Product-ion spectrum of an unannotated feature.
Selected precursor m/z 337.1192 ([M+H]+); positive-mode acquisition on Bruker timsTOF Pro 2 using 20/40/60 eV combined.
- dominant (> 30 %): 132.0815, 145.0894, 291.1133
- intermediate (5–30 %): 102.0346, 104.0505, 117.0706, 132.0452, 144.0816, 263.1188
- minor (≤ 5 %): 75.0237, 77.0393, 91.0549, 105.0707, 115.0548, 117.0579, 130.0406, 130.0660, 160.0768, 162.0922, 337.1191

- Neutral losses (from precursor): CH2O2 (formic acid (or H2O + CO)) to 291.1133
- What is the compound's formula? C19H16N2O4
- Moieties: carboxylic acid, amide, nitrile, benzene ring
- Annotated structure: N#Cc1ccc(OCC(=O)N2CCc3ccccc3C2C(=O)O)cc1
